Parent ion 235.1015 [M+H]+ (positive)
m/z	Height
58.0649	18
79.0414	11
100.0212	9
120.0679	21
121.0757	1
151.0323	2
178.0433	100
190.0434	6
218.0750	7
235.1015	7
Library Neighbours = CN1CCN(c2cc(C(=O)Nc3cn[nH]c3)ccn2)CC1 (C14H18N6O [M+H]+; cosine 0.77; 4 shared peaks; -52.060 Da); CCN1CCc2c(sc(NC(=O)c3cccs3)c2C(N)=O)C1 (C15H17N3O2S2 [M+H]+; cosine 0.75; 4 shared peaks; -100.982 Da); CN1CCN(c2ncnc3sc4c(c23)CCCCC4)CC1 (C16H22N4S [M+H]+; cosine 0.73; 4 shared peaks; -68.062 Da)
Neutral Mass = 234.0939
Formula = C11H14N4S
Fragments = 178.0433 C8H8N3S+, 120.0679 C7H8N2+, 58.0649 C3H8N+
Smiles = CC(=NNC(=S)N1CCC1)c1ccccn1
Instrument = Orbitrap ID-X
Collision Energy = NCE 20%
